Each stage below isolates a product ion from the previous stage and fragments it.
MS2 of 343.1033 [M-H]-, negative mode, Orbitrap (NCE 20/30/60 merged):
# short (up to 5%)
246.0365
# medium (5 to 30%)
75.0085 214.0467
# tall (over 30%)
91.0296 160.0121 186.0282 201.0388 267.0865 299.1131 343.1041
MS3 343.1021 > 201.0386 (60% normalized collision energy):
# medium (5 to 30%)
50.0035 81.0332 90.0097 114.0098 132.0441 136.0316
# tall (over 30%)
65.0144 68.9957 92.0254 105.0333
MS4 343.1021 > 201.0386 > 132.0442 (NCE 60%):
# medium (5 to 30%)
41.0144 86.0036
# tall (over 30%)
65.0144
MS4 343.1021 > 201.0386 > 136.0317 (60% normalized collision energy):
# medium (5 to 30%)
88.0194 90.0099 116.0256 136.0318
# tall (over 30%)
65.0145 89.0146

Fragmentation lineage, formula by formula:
C14H14F3N4O3- -(C7H10O3)-> C7H4F3N4- -(CF3)-> C6H4N4-
{"formula": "C14H15F3N4O3", "smiles": "COCC1(C(=O)O)CCN(c2nccn3nc(C(F)(F)F)cc23)C1"}
